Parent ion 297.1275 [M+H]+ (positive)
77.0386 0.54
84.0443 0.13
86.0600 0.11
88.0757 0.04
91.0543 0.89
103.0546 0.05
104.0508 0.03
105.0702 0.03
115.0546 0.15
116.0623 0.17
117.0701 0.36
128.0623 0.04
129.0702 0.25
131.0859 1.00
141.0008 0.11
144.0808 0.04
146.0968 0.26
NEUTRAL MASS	296.1195
FORMULA	C14H20N2O3S
SMILES	O=S(=O)(N1CCOCC1)N1CCCC1c1ccccc1
INSTRUMENT	Bruker timsTOF Pro 2
COLLISION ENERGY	40 eV
CCS	155.5
